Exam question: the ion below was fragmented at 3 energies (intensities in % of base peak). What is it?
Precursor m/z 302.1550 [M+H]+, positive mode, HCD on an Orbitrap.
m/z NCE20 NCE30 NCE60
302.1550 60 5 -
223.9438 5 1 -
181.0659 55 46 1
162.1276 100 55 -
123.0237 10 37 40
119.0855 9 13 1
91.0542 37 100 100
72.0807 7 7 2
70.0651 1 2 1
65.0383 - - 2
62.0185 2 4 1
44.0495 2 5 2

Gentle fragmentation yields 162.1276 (C11H16N+) as the main ion, while stronger fragmentation makes 91.0542 (C7H7+) the main ion.
FRAGMENTS	181.0659 C10H10FO2+, 162.1276 C11H16N+, 123.0237 C7H4FO+, 119.0855 C9H11+, 91.0542 C7H7+
FORMULA	C18H20FNO2
SMILES	CC(CN(C)Cc1ccccc1)OC(=O)c1ccc(F)cc1
NAME	1-[benzyl(methyl)amino]propan-2-yl 4-fluorobenzoate
